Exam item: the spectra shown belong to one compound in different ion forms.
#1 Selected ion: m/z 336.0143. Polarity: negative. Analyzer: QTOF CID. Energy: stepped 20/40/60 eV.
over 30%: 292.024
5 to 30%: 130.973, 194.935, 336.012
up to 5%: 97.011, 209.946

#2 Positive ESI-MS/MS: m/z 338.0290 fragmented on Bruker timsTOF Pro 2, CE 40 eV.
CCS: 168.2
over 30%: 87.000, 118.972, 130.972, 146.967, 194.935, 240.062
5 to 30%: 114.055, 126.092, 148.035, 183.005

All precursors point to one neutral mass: 337.0216 from 336.0143 as [M-H]-; 337.0217 from 338.0290 as [M+H]+.
- What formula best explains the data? C12H16ClNO4S2
- Can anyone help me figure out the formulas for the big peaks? from the [M+H]+ precursor, 194.935 C5H4ClO2S2+, 130.972 C5H4ClS+, 126.092 C7H12NO+, 118.972 C4H4ClS+, 114.055 C5H8NO2+
- What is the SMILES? CCC1C(C(=O)O)CCN1S(=O)(=O)c1cc(C)c(Cl)s1
- What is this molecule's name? 1-[(5-chloro-4-methylthiophen-2-yl)sulfonyl]-2-ethylpyrrolidine-3-carboxylic acid
